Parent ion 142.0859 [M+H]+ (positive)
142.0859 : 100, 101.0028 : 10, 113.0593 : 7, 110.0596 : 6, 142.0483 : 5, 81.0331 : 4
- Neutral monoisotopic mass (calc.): 141.0790
- Formula: C7H11NO2
- Major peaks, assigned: 113.0593 C6H9O2+; 110.0596 C6H8NO+; 81.0331 C5H5O+
- Which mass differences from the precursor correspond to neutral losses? CH4O (methanol) to 110.0596
- Molecular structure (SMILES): COC(=O)C1=CCCNC1
- Identified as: Guvacoline
- Instrument: Orbitrap ID-X
- Which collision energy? NCE 20%
